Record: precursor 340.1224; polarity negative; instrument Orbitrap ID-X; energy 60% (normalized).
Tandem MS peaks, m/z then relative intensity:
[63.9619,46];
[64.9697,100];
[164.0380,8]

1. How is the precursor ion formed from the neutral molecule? [M-H]-
2. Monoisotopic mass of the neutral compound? 341.1297
3. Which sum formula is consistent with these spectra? C16H23NO5S
4. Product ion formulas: 164.0380 C5H10NO3S-; 64.9697 HO2S-; 63.9619 O2S-
5. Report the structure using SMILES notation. C(=O)(O)Cc1c(C)cc(C)c(S(=O)(=O)N(C)C2CCOC2)c1C
6. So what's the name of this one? 2-{2,4,6-trimethyl-3-[methyl(oxolan-3-yl)sulfamoyl]phenyl}acetic acid
